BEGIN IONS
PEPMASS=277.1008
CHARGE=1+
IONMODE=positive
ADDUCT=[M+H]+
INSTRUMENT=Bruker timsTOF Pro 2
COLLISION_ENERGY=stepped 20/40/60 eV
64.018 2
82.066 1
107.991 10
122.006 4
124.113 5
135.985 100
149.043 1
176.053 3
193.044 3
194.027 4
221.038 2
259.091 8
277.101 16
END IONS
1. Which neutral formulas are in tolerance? C14H16N2O2S (+1.0 ppm), C10H19ClF2O4 (-1.7 ppm), C11H15ClF2N4 (-6.5 ppm), C7H13FN8OS (+6.6 ppm), C8H18F2N2O4S (-7.3 ppm); 36 CHNOPSFCl formulas within 10 ppm
2. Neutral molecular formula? C14H16N2O2S
3. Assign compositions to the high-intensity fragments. 259.091 C14H15N2OS+; 194.027 C9H8NO2S+; 135.985 C6H2NOS+; 124.113 C8H14N+; 107.991 C5H2NS+
4. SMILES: CC1CN(C(=O)c2ccc(C#N)s2)CC(C2CC2)O1
